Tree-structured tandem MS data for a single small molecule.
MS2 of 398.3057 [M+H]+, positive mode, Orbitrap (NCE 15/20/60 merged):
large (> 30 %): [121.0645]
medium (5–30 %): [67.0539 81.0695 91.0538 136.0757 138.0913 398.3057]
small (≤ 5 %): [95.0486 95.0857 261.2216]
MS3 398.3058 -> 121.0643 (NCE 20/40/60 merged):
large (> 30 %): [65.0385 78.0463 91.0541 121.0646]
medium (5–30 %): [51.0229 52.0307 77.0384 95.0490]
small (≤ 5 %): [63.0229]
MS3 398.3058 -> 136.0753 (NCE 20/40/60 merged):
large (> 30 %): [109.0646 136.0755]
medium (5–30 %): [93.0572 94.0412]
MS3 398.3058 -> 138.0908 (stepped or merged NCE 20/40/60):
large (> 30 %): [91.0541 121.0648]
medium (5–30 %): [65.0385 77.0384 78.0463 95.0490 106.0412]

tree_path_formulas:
C26H40NO2+ -(C18H31NO)-> C8H9O+
C26H40NO2+ -(C18H30O)-> C8H10NO+
C26H40NO2+ -(C18H28O)-> C8H12NO+
State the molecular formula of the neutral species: C26H39NO2
Molecule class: Phenol ethers
Best-matching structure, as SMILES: COc1cccc(CNC(=O)CCCCCCCC=CCC=CCC=CCC)c1
State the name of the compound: FZ9FWW7N2Q
Family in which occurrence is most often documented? Brassicaceae
